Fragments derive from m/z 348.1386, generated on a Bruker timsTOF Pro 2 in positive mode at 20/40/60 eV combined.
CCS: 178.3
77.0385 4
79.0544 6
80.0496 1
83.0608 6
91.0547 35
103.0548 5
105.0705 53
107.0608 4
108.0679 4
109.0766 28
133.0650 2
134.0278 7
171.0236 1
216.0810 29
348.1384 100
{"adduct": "[M+H]+", "candidate_formulas": "C17H21N3O3S (+2.8 ppm), C14H20ClF2N5O (-3.2 ppm), C14H22F5NOS (-8.4 ppm), C22H21NOS (-8.8 ppm); 72 CHNOPSFCl formulas within 10 ppm", "formula": "C17H21N3O3S", "fragments": "109.0766 C6H9N2+, 105.0705 C8H9+, 91.0547 C7H7+", "diagnostic_ions": "91.0547 = benzyl/tropylium, 77.0385 = phenyl", "name": "3-(1-methyl-1H-pyrazol-4-yl)-4-(3-phenylpropanoyl)-1lambda6-thiomorpholine-1,1-dione", "smiles": "Cn1cc(C2CS(=O)(=O)CCN2C(=O)CCc2ccccc2)cn1"}
